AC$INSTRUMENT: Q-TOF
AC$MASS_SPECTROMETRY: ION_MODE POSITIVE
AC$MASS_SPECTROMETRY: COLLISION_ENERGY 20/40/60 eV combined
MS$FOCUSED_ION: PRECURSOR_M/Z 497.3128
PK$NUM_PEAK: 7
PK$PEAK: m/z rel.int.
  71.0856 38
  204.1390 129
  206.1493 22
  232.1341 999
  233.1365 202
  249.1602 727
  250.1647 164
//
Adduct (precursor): [2M+H]+. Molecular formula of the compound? C14H20N2O2. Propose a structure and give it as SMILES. CCC(C)(C)C(=O)Nc1ccc(C)c(C(N)=O)c1. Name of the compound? 5-(2,2-dimethylbutanamido)-2-methylbenzamide.
